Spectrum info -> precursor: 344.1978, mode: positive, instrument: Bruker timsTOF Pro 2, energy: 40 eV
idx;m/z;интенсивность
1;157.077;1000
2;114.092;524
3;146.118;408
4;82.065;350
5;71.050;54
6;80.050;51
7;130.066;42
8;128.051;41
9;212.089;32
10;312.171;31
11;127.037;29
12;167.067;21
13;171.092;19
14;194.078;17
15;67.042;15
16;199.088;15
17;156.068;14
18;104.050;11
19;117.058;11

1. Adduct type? [M+H]+
2. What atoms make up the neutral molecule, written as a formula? C19H25N3O3
3. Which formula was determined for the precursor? C19H26N3O3+
4. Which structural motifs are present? amide, methoxy, benzene ring, pyrrolidine, pyrazole
5. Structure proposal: C1(COC)CC(OC)CN1C(=O)CCc1cnn(-c2ccccc2)c1
